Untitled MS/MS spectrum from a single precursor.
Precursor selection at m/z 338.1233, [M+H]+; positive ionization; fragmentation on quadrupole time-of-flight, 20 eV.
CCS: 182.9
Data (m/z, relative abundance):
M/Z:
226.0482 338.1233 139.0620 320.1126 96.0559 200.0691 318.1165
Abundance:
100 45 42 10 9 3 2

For [M+H]+ the neutral molecule weighs 338.1233 - 1.0073 = 337.1160.
Mass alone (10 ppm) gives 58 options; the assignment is C15H14F3N5O, error +2.9 ppm, RDBE 10.
Sub-formulas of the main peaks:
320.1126 C15H13F3N5+, loss of water (H2O)
226.0482 C11H7F3NO+, loss of C4H8N4
139.0620 C5H7N4O+, loss of C10H8F3N
96.0559 C4H6N3+, loss of C11H9F3N2O
We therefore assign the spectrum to N(CCc1nnc[nH]1)C(=O)c1cc2cc(C(F)(F)F)ccc2n1C, a compound of formula C15H14F3N5O.
